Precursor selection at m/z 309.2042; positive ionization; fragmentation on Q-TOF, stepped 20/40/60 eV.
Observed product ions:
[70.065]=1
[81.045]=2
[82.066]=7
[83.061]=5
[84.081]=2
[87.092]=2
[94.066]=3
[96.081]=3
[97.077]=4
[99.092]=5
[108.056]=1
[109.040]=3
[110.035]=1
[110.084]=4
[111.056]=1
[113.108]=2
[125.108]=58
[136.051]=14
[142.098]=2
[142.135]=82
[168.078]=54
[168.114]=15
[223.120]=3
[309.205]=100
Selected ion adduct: [M+H]+
What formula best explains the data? C14H24N6O2
Enter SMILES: COCCn1cc(NC(=O)NCC2CN3CCN2CC3)cn1
